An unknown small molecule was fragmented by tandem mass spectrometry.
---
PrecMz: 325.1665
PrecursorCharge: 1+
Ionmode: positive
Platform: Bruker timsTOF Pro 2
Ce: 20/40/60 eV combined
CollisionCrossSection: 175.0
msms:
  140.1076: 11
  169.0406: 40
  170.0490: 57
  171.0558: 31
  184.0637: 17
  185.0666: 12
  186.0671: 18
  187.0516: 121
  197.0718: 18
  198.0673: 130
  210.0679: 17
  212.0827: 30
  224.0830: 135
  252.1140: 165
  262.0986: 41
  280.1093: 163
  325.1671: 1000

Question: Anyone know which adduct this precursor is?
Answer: [M+H]+
Question: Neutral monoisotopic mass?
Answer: 324.1586
Question: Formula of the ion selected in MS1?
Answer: C18H21N4O2+
Question: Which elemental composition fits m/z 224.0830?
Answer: C13H10N3O+
Question: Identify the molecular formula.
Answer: C18H20N4O2
Question: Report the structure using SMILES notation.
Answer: CN(C)C(=O)C1CCN(c2ncnc3c2oc2ccccc23)CC1
